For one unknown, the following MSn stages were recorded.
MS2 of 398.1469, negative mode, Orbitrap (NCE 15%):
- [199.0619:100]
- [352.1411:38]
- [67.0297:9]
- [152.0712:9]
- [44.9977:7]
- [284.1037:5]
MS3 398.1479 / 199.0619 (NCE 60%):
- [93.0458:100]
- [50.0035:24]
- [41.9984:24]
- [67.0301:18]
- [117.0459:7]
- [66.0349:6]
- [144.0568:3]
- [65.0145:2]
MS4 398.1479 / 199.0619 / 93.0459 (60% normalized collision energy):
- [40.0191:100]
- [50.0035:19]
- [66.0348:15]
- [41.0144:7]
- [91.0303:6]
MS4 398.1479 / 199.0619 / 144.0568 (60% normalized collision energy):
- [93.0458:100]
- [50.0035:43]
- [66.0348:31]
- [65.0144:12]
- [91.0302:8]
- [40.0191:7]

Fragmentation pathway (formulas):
C19H20N5O5-, minus C9H13NO4 gives C10H7N4O-, minus C2HNO gives C8H6N3-
ADDUCT	[M+HCOO]-
FORMULA	C18H19N5O3
SMILES	COc1ccc(OC)c(NC(=O)NCc2cccnc2-n2ccnc2)c1
